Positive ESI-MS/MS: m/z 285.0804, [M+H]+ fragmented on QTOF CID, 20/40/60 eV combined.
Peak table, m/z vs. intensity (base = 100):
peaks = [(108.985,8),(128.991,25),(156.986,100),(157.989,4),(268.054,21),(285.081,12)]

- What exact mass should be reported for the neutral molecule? 284.0728
- What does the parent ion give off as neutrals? H3N (ammonia) to 268.054
- Empirical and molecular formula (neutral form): C13H14ClFN2O2
- What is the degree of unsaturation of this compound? 7
- Groups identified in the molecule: amide; benzene ring; pyrrolidine; aryl fluoride; aryl chloride
- SMILES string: CC1CN(C(=O)c2ccc(Cl)cc2F)CC1C(N)=O
